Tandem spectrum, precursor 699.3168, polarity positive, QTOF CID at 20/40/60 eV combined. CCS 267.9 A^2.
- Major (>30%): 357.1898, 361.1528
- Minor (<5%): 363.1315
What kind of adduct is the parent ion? [2M+Na]+
MolecularFormula: C20H22N2O3
